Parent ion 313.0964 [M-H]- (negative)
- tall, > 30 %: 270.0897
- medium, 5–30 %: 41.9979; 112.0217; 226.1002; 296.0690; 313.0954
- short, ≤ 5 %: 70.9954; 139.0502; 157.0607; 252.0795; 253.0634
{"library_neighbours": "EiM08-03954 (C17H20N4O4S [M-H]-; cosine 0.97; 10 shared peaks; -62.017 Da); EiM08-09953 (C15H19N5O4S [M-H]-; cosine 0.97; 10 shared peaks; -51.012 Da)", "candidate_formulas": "C11H20ClFN2O5 (-2.6 ppm), C10H20F2N4OS2 (-3.1 ppm), C12H18N4O4S (-3.8 ppm), C10H12F2N8O2 (-4.6 ppm); 27 CHNOPSFCl formulas within 5 ppm", "formula": "C12H18N4O4S", "fragments": "270.0897 C11H16N3O3S-; 112.0217 C5H6NS-; 41.9979 CNO-", "neutral_losses": "CHNO (isocyanic acid) to 270.0897", "smiles": "Cc1nc(C)c(C(=O)NC(CCCNC(N)=O)C(=O)O)s1", "instrument": "Orbitrap ID-X", "collision_energy": "NCE 20%"}
